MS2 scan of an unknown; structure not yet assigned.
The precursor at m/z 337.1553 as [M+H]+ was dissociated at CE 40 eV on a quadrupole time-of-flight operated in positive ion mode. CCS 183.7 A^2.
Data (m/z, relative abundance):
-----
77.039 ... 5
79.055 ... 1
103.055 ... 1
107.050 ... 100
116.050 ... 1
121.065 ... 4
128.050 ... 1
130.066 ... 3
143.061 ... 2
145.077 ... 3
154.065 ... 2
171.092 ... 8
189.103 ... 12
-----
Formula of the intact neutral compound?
C20H20N2O3
Q: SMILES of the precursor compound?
N#Cc1cccc(C2CN(C(=O)CCc3ccc(O)cc3)CCO2)c1
